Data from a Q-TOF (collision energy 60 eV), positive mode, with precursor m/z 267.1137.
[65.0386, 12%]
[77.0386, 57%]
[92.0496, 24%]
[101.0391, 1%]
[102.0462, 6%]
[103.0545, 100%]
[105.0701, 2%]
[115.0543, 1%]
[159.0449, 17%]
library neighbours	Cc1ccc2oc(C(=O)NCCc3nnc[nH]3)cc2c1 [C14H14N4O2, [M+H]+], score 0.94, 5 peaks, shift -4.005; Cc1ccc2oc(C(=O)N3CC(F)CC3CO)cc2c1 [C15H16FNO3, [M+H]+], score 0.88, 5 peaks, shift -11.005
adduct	[M+H]+
candidate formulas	C7H16FN6O2P (+2.9 ppm), C16H14N2O2 (+3.4 ppm), C8H15F5N2O2 (+4.0 ppm), C8H18N4O4S (+5.8 ppm); 20 CHNOPSFCl formulas within 10 ppm
formula	C16H14N2O2
fragments	103.0545 C8H7+; 92.0496 C6H6N+; 77.0386 C6H5+
diagnostic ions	77.0386 = phenyl
rdbe	11
smiles	Cc1ccc2oc(C(=O)Nc3cccc(C)n3)cc2c1
